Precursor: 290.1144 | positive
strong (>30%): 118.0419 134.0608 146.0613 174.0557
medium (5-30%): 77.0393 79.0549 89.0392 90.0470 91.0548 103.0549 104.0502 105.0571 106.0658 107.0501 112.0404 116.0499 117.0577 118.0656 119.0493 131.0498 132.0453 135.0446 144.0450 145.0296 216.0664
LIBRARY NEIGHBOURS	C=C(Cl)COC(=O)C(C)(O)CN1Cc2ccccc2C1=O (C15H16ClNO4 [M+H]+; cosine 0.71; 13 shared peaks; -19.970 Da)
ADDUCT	[M+H]+
NEUTRAL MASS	289.1063
CANDIDATE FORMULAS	C14H15N3O4 (+3.0 ppm), C11H19ClF3NO2 (+5.1 ppm), C9H13F2N7O2 (-9.5 ppm); 33 CHNOPSFCl formulas within 10 ppm
FORMULA	C14H15N3O4
FRAGMENTS	174.0557 C10H8NO2+; 146.0613 C9H8NO+; 144.0450 C9H6NO+; 134.0608 C8H8NO+; 106.0658 C7H8N+
GROUPS	amide; benzene ring
SMILES	Cc1cc(OCC(=O)NCc2cccc(C(N)=O)c2)no1
NAME	3-({2-[(5-methyl-1,2-oxazol-3-yl)oxy]acetamido}methyl)benzamide
INSTRUMENT	Bruker timsTOF Pro 2
COLLISION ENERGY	40 eV
CCS	157.7
